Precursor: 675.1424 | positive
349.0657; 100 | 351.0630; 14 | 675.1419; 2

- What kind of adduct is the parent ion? [2M+Na]+
- Which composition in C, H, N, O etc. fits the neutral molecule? C14H18N2O3S2
- Instrument: Bruker timsTOF Pro 2
- Collision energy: stepped 20/40/60 eV
- Collision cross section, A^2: 250.9
